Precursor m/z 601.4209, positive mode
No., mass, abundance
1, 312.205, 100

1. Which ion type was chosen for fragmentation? [2M+Na]+
2. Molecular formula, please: C17H27N3O
3. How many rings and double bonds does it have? 6
4. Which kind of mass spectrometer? Bruker timsTOF Pro 2
5. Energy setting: 40 eV
6. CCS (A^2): 271.8
